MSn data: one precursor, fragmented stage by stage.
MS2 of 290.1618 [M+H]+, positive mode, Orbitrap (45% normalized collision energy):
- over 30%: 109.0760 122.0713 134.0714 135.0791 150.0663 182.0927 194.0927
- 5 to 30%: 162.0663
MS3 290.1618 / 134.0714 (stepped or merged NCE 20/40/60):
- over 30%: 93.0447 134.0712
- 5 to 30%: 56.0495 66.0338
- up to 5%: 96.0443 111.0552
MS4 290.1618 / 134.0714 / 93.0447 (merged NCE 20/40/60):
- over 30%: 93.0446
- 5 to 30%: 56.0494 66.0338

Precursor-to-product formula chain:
C14H20N5O2+, minus C7H12N2O2 gives C7H8N3+, minus C2H3N gives C5H5N2+
Formula	C14H19N5O2
Smiles	COC(=O)C1CCc2nnc(Cn3nc(C)cc3C)n2C1
